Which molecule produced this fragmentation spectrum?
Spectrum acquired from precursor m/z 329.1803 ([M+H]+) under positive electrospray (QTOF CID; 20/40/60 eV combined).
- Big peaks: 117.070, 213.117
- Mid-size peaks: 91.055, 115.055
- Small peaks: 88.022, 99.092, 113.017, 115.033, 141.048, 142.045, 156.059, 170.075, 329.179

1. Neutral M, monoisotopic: 328.1722
2. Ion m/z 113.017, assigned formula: C4H5N2S+
3. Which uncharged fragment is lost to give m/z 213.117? C9H8
4. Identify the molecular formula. C18H24N4S
5. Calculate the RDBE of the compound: 9
6. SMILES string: C1CCN(c2nc(CC)ns2)CCN1C1CCc2ccccc21
7. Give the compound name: 1-(2,3-dihydro-1H-inden-1-yl)-4-(3-ethyl-1,2,4-thiadiazol-5-yl)-1,4-diazepane
